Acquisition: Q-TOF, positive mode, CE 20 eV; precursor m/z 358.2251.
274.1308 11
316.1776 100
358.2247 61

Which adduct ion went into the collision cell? [M+H]+
What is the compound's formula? C19H27N5O2
Major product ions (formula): 316.1776 C16H22N5O2+, 274.1308 C13H16N5O2+
What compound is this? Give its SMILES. C(=O)(c1cccc(OC(C)C)n1)N1CCC(c2nncn2C(C)C)CC1
What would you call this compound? 2-{4-[4-(propan-2-yl)-4H-1,2,4-triazol-3-yl]piperidine-1-carbonyl}-6-(propan-2-yloxy)pyridine
